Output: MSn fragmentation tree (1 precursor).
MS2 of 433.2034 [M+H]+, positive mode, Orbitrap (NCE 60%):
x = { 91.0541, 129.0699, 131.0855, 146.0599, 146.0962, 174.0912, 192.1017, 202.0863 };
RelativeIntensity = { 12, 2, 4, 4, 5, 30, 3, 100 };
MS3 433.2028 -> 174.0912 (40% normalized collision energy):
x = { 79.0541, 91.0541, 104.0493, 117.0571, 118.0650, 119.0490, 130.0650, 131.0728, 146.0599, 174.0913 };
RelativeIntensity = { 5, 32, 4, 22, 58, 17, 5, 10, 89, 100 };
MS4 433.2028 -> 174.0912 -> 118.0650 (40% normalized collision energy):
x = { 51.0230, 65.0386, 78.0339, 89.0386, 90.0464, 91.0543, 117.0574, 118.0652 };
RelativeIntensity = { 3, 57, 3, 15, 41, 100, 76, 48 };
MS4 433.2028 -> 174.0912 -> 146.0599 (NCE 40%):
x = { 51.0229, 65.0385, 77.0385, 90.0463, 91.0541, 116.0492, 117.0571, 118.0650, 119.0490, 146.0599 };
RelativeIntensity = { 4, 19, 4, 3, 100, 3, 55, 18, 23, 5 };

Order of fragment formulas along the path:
C25H26FN4O2+ -(C14H14FN3O)-> C11H12NO+ -(C3H4O)-> C8H8N+
C25H26FN4O2+ -(C14H14FN3O)-> C11H12NO+ -(C2H4)-> C9H8NO+
- Which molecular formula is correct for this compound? C25H25FN4O2
- Top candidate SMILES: N1(C(=O)c2ccc(C)c(N3CCCC3=O)c2)CCCn2nc(-c3ccc(F)cc3)cc2C1
